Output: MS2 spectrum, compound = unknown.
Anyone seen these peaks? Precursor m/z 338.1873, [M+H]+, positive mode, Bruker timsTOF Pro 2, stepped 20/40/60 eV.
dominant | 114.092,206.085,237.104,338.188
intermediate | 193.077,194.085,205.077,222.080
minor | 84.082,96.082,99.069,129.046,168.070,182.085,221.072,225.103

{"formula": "C20H23N3O2", "smiles": "COc1ccc(-n2c(CN3CCOC(C)C3)nc3ccccc32)cc1"}
